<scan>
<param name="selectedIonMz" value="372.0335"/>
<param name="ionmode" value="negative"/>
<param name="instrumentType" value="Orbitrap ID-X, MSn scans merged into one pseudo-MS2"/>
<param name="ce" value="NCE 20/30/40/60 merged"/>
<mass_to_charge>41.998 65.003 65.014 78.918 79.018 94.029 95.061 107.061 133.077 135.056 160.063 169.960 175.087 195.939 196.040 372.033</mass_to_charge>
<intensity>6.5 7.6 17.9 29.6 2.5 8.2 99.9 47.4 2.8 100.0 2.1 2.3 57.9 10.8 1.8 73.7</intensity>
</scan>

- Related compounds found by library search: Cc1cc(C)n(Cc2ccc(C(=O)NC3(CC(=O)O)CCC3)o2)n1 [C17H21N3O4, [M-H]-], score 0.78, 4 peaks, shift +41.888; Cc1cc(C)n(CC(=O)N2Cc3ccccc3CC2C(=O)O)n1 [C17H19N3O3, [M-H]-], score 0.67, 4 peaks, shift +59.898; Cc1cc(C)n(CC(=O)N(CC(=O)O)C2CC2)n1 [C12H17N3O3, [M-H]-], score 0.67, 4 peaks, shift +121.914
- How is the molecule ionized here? [M-H]-
- What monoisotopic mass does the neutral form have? 373.0426
- Composition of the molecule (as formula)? C17H16BrN3O2
- Key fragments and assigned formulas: 195.939 C7H3BrNO-; 175.087 C10H11N2O-; 107.061 C6H7N2-; 95.061 C5H7N2-; 94.029 C5H4NO-; 78.918 Br-; 65.003 C4HO-; 41.998 CNO-
- Single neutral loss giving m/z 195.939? C10H12N2O
- Informative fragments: 78.918 = bromide, 41.998 = cyanate
- Canonical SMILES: Cc1cc(C)n(Cc2ccc(C(=O)Nc3cccc(Br)c3)o2)n1
